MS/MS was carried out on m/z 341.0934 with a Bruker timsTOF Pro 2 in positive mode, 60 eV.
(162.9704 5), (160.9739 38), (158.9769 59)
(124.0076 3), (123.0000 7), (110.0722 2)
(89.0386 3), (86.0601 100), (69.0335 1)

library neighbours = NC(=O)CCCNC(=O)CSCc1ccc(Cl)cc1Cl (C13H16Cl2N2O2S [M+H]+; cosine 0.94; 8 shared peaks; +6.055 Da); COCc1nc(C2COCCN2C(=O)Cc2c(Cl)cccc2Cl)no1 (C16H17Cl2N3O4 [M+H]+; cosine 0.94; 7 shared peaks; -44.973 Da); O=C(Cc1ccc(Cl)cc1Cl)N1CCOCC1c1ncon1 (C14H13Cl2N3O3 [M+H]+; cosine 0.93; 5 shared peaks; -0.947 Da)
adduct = [M+H]+
neutral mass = 340.0858
candidate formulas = C15H18Cl2N4O (+1.0 ppm), C8H15Cl2FN10 (+5.6 ppm), C9H18FN6O3PS (-6.3 ppm), C7H19Cl2FN6O4 (+9.5 ppm); 100 CHNOPSFCl formulas within 10 ppm
formula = C15H18Cl2N4O
smiles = CC(C)(NC(=O)CCCn1cncn1)c1c(Cl)cccc1Cl
name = N-[2-(2,6-dichlorophenyl)propan-2-yl]-4-(1H-1,2,4-triazol-1-yl)butanamide
